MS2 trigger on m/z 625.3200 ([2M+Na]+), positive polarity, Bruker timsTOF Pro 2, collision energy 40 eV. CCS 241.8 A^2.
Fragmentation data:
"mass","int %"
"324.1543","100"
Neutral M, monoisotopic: 301.1651. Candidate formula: C14H19N7O.
